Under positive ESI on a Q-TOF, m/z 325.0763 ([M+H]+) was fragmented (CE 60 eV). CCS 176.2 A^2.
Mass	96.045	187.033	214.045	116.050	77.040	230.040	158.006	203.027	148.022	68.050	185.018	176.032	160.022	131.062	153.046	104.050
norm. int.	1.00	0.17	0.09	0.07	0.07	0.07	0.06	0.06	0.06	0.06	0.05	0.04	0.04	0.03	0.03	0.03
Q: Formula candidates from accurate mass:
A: C16H12N4O2S (+2.9 ppm), C8H17ClN8S2 (-4.9 ppm), C11H13ClN8S (+5.5 ppm), C20H14ClFO (-8.3 ppm), C16H9FN4O3 (+9.7 ppm); 93 CHNOPSFCl formulas within 10 ppm
Q: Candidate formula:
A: C16H12N4O2S
Q: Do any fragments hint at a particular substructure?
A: 77.040 = phenyl
Q: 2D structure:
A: Cc1cc(Cn2cnc3c(-c4ccccc4)nsc3c2=O)on1
